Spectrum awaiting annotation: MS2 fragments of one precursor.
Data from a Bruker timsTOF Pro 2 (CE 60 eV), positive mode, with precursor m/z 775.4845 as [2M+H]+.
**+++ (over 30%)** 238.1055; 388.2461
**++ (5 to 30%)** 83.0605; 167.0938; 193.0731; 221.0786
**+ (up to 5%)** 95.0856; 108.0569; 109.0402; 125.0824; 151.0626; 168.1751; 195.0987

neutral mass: 387.2383
precursor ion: C38H59N14O4+
formula: C19H29N7O2
rdbe: 9
groups: urea
smiles: Cc1nc(Cn2nnc(NC(=O)NC3CCC4(CCCCC4)CC3)c2C)no1
